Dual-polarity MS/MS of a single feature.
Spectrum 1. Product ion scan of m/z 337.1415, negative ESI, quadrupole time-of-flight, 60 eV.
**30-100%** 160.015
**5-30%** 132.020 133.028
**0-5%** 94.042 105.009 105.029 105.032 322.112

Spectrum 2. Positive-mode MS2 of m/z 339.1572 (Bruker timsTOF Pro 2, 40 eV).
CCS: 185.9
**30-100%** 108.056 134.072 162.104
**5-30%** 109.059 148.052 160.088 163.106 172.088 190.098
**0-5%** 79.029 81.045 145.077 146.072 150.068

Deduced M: 338.1488 from 337.1415 as [M-H]-; 338.1499 from 339.1572 as [M+H]+.
1. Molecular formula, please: C17H18N6O2
2. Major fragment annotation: from the [M-H]- precursor, 160.015 C7H2N3O2-; 132.020 C6H2N3O-
3. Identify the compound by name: N-{3-methyl-[1,2]oxazolo[5,4-b]pyridin-5-yl}-1-(pyrazin-2-yl)piperidine-4-carboxamide
4. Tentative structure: Cc1noc2ncc(NC(=O)C3CCN(c4cnccn4)CC3)cc12
